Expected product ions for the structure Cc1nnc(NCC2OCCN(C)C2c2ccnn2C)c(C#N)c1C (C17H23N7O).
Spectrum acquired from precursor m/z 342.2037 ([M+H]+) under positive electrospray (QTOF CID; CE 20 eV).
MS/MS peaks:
> 30 % | 182.1299, 267.1357, 342.2044
5–30 % | 86.0603, 112.0769, 125.0720, 161.0829, 194.1301, 246.1357
≤ 5 % | 285.1458, 311.1618
Collision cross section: 182.2
